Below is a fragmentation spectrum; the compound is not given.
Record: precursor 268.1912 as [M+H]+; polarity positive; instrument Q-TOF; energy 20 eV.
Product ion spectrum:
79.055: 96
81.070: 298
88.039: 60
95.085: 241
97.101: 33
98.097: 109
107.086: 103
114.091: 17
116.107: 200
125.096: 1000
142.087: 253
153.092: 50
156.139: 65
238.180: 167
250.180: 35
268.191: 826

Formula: C15H25NO3
Smiles: O=C(N1CCCC(CO)C1)C1(C2CC2)CCOCC1
